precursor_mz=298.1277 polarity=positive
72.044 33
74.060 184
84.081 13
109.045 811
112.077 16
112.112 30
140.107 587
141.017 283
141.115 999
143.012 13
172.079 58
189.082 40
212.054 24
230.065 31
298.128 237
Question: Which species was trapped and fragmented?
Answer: [M+H]+
Question: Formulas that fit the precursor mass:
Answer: C15H20FNO2S (+1.8 ppm), C12H19ClF3N3 (-5.2 ppm), C8H17F2N7OS (+7.0 ppm); 24 CHNOPSFCl formulas within 10 ppm
Question: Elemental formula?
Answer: C15H20FNO2S
Question: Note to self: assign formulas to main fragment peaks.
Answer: 141.115 C8H15NO+, 141.017 C7H6FS+, 140.107 C8H14NO+, 109.045 C7H6F+, 74.060 C3H8NO+
Question: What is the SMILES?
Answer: CC(C(=O)NC1CCCC1)S(=O)Cc1ccccc1F
Question: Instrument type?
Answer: Bruker timsTOF Pro 2
Question: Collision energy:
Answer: 20 eV
Question: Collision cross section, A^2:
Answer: 164.4
